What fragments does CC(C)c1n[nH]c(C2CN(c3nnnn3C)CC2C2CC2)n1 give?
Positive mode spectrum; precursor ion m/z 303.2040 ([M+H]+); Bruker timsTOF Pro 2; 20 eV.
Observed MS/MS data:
<pre>
192.150 : 100
217.146 : 93
275.198 : 85
219.161 : 64
303.204 : 62
231.161 : 20
138.103 : 14
191.138 : 13
</pre>
Collision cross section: 170.4
